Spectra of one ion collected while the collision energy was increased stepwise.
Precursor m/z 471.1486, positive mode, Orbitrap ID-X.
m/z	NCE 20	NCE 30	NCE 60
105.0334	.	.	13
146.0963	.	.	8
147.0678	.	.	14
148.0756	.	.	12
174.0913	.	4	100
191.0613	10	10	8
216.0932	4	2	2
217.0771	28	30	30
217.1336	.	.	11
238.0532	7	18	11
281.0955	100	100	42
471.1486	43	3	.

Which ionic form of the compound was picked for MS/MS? [M+H]+. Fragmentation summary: 281.0955 C13H17N2O3S+; 238.0532 C11H12NO3S+; 217.0771 C12H10FN2O+; 148.0756 C9H10NO+; 105.0334 C7H5O+. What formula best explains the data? C23H23FN4O4S. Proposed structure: O=C(NCCn1nc(-c2ccc(F)cc2)ccc1=O)c1ccc(S(=O)(=O)N2CCCC2)cc1.
